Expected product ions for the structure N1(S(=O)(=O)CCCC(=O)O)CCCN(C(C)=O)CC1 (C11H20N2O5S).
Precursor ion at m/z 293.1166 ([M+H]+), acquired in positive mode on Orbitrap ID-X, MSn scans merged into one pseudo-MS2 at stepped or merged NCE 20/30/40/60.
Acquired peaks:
41.039 11 C3H5+
43.018 12 C2H3O+
44.049 4 C2H6N+
45.033 8 C2H5O+
56.049 6 C3H6N+
58.065 7 C3H8N+
68.049 6 C4H6N+
69.033 30 C4H5O+
70.065 7 C4H8N+
71.049 5 C4H7O+
87.044 14 C4H7O2+
98.084 9 C5H10N2+
99.091 16 C5H11N2+
101.107 12 C5H13N2+
143.118 4 C7H15N2O+
190.053 15 C7H12NO3S+
233.095 100 C9H17N2O3S+
251.106 99 C9H19N2O4S+
275.106 35 C11H19N2O4S+
293.116 24 C11H21N2O5S+
